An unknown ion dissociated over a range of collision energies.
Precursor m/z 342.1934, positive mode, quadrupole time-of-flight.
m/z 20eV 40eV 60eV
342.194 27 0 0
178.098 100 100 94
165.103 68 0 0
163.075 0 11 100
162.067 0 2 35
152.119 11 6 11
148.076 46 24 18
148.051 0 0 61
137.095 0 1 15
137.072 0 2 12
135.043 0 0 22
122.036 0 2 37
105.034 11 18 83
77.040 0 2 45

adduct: [M+H]+
fragments: 178.098 C9H12N3O+; 165.103 C9H13N2O+; 162.067 C8H8N3O+; 152.119 C8H14N3+; 148.076 C9H10NO+; 148.051 C7H6N3O+; 122.036 C5H4N3O+; 105.034 C7H5O+
formula: C18H23N5O2
smiles: CC(C)(C)c1ncc(NC(=O)NCCNC(=O)c2ccccc2)cn1
